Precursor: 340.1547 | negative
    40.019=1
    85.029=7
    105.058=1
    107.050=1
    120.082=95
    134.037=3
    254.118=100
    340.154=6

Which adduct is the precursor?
[M-H]-
What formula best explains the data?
C20H23NO4
So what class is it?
Benzene and substituted derivatives / Phenoxyacetic acid derivatives
What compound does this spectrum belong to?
Efaproxiral
Which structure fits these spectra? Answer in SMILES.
Cc1cc(C)cc(NC(=O)Cc2ccc(OC(C)(C)C(=O)O)cc2)c1
Instrument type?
Orbitrap ID-X, MSn scans merged into one pseudo-MS2
CE:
stepped or merged NCE 15/20/40/60
